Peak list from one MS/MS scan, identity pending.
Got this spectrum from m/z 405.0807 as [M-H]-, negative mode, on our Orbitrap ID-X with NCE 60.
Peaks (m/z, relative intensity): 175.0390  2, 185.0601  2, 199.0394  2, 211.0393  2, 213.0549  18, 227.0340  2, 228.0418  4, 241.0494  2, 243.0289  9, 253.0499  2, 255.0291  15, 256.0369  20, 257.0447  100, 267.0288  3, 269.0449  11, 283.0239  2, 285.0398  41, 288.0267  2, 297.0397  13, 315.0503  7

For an [M-H]- ion, the uncharged species has mass 405.0807 + 1.0073 = 406.0880 Da.
Tolerance 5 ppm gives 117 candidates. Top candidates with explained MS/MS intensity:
C18H21F3O3S2 -1.1 ppm, 96%
C12H15FN6O9 -1.2 ppm, 100%
C19H18O10 -5.0 ppm, 100%
Parsimony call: C19H18O10 (-5.0 ppm, RDBE 11) beats C12H15FN6O9, which covers the fragments equally but needs more heteroatom kinds.
Peak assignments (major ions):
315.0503 C16H11O7-, loss of C3H6O3
297.0397 C16H9O6-, loss of C3H8O4
285.0398 C15H9O6-, loss of C4H8O4
269.0449 C15H9O5-, loss of C4H8O5
257.0447 C14H9O5-, loss of C5H8O5
256.0369 C14H8O5-, loss of C5H9O5
255.0291 C14H7O5-, loss of C5H10O5
243.0289 C13H7O5-, loss of an anhydrohexose (C6H10O5)
213.0549 C13H9O3-, loss of C6H8O7
Explained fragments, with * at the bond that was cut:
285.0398 *C(O)C(*)c1c(O)cc2oc3ccc(O)cc3c(=O)c2c1O
257.0447 *C(*)c1c(O)cc2oc3ccc(O)cc3c(=O)c2c1O
256.0369 *C(*)c1c(O)cc2oc3ccc(O)cc3c(=O)c2c1O
255.0291 *C(*)c1c(O)cc2oc3ccc(O)cc3c(=O)c2c1O
Which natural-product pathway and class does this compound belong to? Shikimates and Phenylpropanoids / Xanthones
Structure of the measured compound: Neolancerin, C19H18O10, OCC1OC(c2c(O)cc3oc4ccc(O)cc4c(=O)c3c2O)C(O)C(O)C1O.
